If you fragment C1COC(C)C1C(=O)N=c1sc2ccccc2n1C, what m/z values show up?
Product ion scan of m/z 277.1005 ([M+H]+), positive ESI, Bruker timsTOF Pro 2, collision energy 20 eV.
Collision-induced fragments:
mzs: [69.034, 113.060, 165.049, 191.028, 191.064, 277.101]
intensities: [3.7, 2.4, 100.0, 69.9, 8.9, 43.2]
assignment: ["C4H5O+", "C6H9O2+", "C8H9N2S+", "C9H7N2OS+", "C10H11N2S+", "C14H17N2O2S+"]
CCS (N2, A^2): 158.3
